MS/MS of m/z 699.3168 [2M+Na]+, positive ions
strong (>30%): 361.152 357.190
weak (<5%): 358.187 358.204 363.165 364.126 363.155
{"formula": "C20H22N2O3", "precursor_ion": "C40H44N4NaO6+", "fragments": "361.152 C20H22N2NaO3+", "instrument": "Bruker timsTOF Pro 2", "collision_energy": "40 eV", "ccs": "267.9"}
